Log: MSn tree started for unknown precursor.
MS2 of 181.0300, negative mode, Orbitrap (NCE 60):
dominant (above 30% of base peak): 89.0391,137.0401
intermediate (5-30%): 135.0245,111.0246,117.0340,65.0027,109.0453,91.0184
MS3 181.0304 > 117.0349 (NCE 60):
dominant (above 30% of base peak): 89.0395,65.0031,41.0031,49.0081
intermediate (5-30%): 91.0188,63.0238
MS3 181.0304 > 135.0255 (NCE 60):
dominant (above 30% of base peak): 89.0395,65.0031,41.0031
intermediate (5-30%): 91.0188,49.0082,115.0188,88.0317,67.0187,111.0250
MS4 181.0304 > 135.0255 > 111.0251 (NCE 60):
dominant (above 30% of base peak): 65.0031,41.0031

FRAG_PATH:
C9H6FO3- -(CHFO2)-> C8H5O-
C9H6FO3- -(CH2O2)-> C8H4FO- -(C2)-> C6H4FO-
Which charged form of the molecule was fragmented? [M-H]-
Write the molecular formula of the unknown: C9H7FO3
Report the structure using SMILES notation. O=C(O)C1Cc2cccc(F)c2O1
